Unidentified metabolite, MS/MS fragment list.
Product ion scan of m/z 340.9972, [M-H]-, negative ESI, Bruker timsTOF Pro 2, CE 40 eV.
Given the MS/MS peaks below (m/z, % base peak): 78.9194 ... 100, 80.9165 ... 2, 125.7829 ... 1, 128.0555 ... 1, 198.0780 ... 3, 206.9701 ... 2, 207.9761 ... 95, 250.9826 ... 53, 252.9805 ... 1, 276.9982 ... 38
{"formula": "C13H15BrN2O2S", "smiles": "c1cc(C)c2cc(C(=O)NCCS(C)=O)[nH]c2c1Br"}
